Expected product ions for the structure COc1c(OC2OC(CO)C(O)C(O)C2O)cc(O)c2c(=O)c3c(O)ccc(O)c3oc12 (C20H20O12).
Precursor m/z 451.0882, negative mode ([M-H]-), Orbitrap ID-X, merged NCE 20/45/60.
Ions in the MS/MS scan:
173.024 <2>;
177.019 <6>;
201.019 <12>;
202.027 <2>;
217.014 <7>;
229.013 <9> (C12H5O5-);
245.008 <66> (C12H5O6-);
273.003 <100> (C13H5O7-);
274.011 <42> (C13H6O7-);
289.034 <8> (C14H9O7-);
436.063 <3> (C19H16O12-);
451.086 <50> (C20H19O12-)
